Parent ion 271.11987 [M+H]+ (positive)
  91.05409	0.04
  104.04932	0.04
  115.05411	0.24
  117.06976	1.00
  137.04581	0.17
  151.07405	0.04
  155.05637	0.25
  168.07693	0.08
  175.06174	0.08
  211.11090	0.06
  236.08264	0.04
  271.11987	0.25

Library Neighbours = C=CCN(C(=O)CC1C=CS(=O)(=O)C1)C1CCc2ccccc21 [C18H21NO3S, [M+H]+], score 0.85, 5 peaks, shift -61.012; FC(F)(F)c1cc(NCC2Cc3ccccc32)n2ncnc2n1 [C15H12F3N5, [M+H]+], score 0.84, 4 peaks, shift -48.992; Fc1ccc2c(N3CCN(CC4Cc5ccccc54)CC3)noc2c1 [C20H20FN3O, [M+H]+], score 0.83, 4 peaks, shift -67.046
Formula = C14H14N4O2
Fragments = 155.05637 C5H7N4O2+, 117.06976 C9H9+, 115.05411 C9H7+
Smiles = O=C(NO)c1cnc(NC2(c3ccccc3)CC2)nc1
Instrument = Orbitrap ID-X
Collision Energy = 30% (normalized)
